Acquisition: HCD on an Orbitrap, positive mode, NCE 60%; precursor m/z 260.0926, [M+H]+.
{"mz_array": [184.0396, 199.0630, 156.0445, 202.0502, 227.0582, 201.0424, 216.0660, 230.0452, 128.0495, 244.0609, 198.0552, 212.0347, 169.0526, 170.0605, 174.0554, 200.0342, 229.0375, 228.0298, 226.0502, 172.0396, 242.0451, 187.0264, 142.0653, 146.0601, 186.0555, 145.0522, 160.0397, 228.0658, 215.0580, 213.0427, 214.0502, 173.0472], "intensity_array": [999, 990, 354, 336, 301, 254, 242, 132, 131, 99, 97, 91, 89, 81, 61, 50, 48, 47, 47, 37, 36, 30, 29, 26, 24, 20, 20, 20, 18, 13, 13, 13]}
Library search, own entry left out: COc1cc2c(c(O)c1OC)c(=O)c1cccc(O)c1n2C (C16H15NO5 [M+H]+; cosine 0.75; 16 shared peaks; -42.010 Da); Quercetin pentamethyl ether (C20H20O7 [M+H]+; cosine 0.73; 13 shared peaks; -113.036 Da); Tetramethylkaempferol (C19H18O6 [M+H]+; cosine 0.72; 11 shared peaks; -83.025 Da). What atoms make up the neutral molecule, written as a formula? C14H13NO4. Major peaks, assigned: 227.0582 C13H9NO3+; 202.0502 C11H8NO3+; 201.0424 C11H7NO3+; 199.0630 C12H9NO2+; 184.0396 C11H6NO2+. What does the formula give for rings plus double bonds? 9. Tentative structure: COc1ccc2c(OC)c3ccoc3nc2c1OC. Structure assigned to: Skimmianine. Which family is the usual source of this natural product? Rutaceae.
